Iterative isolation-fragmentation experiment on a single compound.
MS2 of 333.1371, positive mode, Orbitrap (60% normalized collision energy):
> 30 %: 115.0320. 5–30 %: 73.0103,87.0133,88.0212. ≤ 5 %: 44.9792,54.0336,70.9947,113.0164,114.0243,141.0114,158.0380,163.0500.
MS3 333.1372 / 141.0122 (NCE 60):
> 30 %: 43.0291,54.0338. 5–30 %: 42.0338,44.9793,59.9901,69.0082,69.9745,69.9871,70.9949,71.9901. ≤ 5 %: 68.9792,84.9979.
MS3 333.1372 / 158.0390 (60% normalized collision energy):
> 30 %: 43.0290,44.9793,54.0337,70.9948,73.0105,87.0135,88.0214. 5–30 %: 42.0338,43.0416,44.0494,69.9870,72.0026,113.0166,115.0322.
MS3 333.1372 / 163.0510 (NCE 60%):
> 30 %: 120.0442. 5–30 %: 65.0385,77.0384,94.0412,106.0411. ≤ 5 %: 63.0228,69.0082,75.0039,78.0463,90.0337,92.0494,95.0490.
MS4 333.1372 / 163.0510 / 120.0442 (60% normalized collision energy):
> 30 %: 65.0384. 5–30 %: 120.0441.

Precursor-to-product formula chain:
C16H21N4O2S+, minus C11H16N2O gives C5H5N2OS+
C16H21N4O2S+, minus C11H13NO gives C5H8N3OS+
C16H21N4O2S+, minus C8H14N2S gives C8H7N2O2+, minus CHNO gives C7H6NO+
By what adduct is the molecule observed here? [M+H]+
Chemical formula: C16H20N4O2S
Identify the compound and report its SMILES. CCCCOc1ccc(C=NNC(=O)c2sc(N)nc2C)cc1
